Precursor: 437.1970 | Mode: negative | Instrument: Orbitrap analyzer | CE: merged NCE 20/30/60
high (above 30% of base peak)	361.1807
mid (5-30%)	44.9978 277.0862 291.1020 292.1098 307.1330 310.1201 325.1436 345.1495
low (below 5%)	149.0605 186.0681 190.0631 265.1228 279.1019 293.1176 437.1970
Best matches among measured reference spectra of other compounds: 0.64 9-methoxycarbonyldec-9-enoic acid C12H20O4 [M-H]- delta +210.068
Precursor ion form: [M+HCOO]-
Which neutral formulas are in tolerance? C17H30ClFN4O3 (-0.6 ppm), C23H30F2OS (+0.6 ppm), C18H28N6O2S (-1.7 ppm), C22H29FO5 (-2.8 ppm), C16H27F3N6S (+4.6 ppm); 39 CHNOPSFCl formulas within 5 ppm
What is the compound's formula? C22H29FO5
Fragmentation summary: 361.1807 C21H26FO4-, 307.1330 C20H19O3-, 292.1098 C19H16O3-
Class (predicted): Lipids and lipid-like molecules > Steroids and steroid derivatives > Hydroxysteroids
Which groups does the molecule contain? ketone, alcohol, steroid-type tetracycle
Predicted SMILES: CC1CC2C3CCC4=CC(=O)C=CC4(C)C3(F)C(O)CC2(C)C1(O)C(=O)CO
